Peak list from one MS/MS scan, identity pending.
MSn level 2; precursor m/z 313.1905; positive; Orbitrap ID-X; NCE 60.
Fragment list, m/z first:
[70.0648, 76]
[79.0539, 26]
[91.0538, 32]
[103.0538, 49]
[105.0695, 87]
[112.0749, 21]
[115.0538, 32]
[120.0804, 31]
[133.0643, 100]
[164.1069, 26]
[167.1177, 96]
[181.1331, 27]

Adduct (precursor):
[M+H-H2O]+
Calc. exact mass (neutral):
330.1943
Formula, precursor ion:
C19H25N2O2+
Q: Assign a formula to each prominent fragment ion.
167.1177 C9H15N2O+; 133.0643 C9H9O+; 105.0695 C8H9+
Ion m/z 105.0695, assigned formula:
C8H9+
Interpret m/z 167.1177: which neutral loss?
C10H10O
Indicative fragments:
91.0538 = benzyl/tropylium
Anyone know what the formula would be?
C19H26N2O3
How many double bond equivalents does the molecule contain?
8
Detected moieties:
amide, alcohol, primary amine, benzene ring
Assigned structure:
C1COC2C(C1)C(N)(C(=O)NC1c3ccccc3CC1O)C2(C)C
